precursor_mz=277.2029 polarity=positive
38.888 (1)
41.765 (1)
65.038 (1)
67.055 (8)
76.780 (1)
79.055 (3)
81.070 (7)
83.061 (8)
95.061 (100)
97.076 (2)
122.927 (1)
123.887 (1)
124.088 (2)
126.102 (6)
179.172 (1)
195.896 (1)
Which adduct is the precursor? [M+H]+. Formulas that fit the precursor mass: C12H25FN4O2 (-1.9 ppm), C15H24N4O (+2.2 ppm), C13H29N2O2P (-3.8 ppm), C14H28O5 (+7.1 ppm), C12H28N4OS (-10.0 ppm); 8 CHNOPSFCl formulas within 10 ppm. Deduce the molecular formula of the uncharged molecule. C15H24N4O. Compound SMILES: CN(Cc1ccn(C)n1)C(=O)NC(C1CCC1)C1CC1. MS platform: Bruker timsTOF Pro 2. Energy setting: 40 eV. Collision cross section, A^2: 243.7.
